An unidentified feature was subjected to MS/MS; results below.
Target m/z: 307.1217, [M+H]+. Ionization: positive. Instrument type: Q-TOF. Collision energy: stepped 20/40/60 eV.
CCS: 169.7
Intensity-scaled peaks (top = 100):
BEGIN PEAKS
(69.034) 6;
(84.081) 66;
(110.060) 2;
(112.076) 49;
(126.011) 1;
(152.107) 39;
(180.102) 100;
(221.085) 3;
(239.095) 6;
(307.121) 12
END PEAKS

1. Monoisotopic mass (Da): 306.1135
2. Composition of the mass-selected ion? C16H20ClN2O2+
3. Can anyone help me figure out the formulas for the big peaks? 239.095 C12H16ClN2O+, 180.102 C10H14NO2+, 152.107 C9H14NO+, 112.076 C6H10NO+, 84.081 C5H10N+, 69.034 C4H5O+
4. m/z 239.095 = C12H16ClN2O+
5. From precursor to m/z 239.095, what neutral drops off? C4H4O
6. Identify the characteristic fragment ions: 84.081 = tetrahydropyridinium (piperidine type)
7. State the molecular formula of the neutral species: C16H19ClN2O2
8. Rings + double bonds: 8
9. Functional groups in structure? amide; benzene ring; piperidine; aryl chloride
10. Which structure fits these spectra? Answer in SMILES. O=C(Nc1ccccc1Cl)C1CCCN(C(=O)C2CC2)C1
